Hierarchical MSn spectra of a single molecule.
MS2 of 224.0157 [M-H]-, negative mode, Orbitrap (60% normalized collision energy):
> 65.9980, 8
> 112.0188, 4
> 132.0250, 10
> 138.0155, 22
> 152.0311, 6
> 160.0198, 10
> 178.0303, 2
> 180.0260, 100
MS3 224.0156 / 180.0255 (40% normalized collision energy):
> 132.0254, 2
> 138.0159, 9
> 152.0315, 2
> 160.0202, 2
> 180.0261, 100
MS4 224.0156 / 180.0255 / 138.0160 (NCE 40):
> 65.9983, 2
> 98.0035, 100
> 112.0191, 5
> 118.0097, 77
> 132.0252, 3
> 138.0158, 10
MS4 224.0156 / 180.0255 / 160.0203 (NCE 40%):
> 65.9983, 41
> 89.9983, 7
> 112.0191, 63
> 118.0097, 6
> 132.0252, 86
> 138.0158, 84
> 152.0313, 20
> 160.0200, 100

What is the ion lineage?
C10H4F2NO3-, minus CO2 gives C9H4F2NO-, minus C2H2O gives C7H2F2N-
C10H4F2NO3-, minus CO2 gives C9H4F2NO-, minus FH gives C9H3FNO-
FORMULA: C10H5F2NO3
NAME: 6,7-difluoro-4-oxo-1,4-dihydroquinoline-3-carboxylic acid
SMILES: O=C(O)c1c[nH]c2cc(F)c(F)cc2c1=O
